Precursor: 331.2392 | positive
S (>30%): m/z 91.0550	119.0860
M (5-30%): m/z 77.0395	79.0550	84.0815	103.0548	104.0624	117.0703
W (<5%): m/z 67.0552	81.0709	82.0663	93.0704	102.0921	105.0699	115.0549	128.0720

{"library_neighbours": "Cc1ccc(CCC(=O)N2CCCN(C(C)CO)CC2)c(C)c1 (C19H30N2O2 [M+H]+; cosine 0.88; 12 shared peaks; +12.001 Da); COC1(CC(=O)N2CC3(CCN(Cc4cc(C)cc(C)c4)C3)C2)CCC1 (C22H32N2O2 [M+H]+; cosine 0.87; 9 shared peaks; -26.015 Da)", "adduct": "[M+H]+", "candidate_formulas": "C17H31FN2O3 (+0.2 ppm), C19H35ClO2 (-1.9 ppm), C20H30N2O2 (+3.6 ppm), C15H31ClN6 (+6.2 ppm); 13 CHNOPSFCl formulas within 10 ppm", "formula": "C20H30N2O2", "fragments": "119.0860 C9H11+, 91.0550 C7H7+, 84.0815 C5H10N+", "groups": "alcohol; urea; benzene ring; piperidine", "smiles": "Cc1ccc(C2(CNC(=O)N3CCC(O)CC3)CCCC2)c(C)c1", "instrument": "Bruker timsTOF Pro 2", "collision_energy": "60 eV", "ccs": "182.8"}
